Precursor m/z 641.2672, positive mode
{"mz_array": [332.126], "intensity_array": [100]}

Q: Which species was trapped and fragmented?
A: [2M+Na]+
Q: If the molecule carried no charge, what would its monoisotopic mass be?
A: 309.1376
Q: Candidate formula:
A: C16H20FNO4
Q: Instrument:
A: Bruker timsTOF Pro 2
Q: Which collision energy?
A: 40 eV
Q: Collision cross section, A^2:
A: 235.9
